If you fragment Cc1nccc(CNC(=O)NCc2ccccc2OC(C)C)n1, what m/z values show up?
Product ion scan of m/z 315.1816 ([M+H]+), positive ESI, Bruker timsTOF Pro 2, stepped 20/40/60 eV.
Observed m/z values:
• 77.0387/206
• 79.0544/131
• 80.0508/58
• 83.0604/52
• 95.0608/283
• 107.0497/999
• 107.0611/259
• 122.0718/150
• 124.0875/921
• 149.0967/571
• 150.0666/758
• 315.1825/53
